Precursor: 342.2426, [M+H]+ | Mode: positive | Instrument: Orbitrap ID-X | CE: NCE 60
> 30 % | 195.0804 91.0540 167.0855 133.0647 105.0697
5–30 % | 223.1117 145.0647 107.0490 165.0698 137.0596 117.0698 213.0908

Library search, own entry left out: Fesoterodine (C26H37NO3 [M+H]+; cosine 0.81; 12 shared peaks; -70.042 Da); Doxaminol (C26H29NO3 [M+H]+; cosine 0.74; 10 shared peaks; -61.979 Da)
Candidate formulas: C22H31NO2 (-0.5 ppm), C17H34F3NS (-3.2 ppm), C19H32FNO3 (-3.8 ppm), C15H28FN7O (+4.1 ppm); 10 CHNOPSFCl formulas within 5 ppm
Elemental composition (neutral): C22H31NO2
Determine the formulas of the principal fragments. 223.1117 C16H15O+; 195.0804 C14H11O+; 167.0855 C13H11+; 145.0647 C10H9O+; 133.0647 C9H9O+; 107.0490 C7H7O+; 105.0697 C8H9+; 91.0540 C7H7+
Compound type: Benzenoids > Benzene and substituted derivatives > Diphenylmethanes
Moieties: phenol, alcohol, tertiary amine, benzene ring
Can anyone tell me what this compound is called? Desfesoterodine
Candidate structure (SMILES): CC(C)N(CCC(c1ccccc1)c1cc(CO)ccc1O)C(C)C
